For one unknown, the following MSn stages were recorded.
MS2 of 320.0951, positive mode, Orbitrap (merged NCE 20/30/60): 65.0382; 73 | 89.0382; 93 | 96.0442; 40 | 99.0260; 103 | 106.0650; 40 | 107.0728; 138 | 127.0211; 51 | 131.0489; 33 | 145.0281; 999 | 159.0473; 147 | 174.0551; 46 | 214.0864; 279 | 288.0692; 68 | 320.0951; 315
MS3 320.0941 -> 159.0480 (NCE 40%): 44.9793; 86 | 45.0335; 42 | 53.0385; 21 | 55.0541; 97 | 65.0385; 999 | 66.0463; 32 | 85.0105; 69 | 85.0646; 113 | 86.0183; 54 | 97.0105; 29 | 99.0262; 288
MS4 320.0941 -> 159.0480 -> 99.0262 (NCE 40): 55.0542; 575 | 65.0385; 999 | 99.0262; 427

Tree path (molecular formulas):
C16H18NO4S+ -(C9H7NO2)-> C7H11O2S+ -(C2H4O2)-> C5H7S+
{"adduct": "[M+H]+", "formula": "C16H17NO4S", "smiles": "c12ccccc1cc(C(=O)N1CCC(SCC(=O)OC)C1)o2"}
